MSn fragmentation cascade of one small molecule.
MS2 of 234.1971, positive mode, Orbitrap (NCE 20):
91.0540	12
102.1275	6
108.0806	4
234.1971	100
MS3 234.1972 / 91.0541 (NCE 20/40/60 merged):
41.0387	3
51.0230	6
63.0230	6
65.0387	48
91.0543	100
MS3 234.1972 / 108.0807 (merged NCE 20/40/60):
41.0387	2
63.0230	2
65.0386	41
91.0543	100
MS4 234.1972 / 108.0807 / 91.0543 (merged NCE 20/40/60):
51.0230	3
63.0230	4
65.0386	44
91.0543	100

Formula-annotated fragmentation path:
C14H24N3+, minus C7H17N3 gives C7H7+
C14H24N3+, minus C7H14N2 gives C7H10N+, minus H3N gives C7H7+
Q: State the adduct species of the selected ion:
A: [M+H]+
Q: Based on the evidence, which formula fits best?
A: C14H23N3
Q: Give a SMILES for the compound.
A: CCCCCCNC(N)=NCc1ccccc1
Q: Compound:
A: 1-Benzyl-3-hexylguanidine
